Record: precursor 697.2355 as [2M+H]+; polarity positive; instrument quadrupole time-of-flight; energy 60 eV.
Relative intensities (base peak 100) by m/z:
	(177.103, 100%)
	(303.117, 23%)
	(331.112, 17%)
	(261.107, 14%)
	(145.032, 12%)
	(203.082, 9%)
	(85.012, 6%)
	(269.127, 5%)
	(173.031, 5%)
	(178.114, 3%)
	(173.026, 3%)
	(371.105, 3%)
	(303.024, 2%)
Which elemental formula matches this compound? C17H20N2O4S. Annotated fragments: 203.082 C11H11N2O2+, 177.103 C10H13N2O+, 145.032 C6H9O2S+, 85.012 C4H5S+. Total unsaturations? 9. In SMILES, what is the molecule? O=C(CC1(C(=O)O)CCSC1)Nc1cccc(N2CCCC2=O)c1.
